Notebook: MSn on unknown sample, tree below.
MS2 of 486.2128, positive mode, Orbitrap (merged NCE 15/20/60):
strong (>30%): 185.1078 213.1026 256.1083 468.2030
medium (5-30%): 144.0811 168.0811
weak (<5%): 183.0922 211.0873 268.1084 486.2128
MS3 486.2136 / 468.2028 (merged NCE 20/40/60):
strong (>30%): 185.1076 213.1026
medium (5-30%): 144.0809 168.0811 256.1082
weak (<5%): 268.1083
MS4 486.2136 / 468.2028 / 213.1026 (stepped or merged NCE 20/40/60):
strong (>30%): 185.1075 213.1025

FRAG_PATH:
C27H28N5O4+, minus H2O gives C27H26N5O3+, minus C14H13N3O2 gives C13H13N2O+
adduct	[M+H-H2O]+
formula	C27H29N5O5
name	Scequinadoline I
smiles	CC(C)C1(O)NC(=O)C(CC2(O)c3ccccc3N3C(=O)C(C)(C)NC32)n2c1nc1ccccc1c2=O
reported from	Pseudallescheria boydii
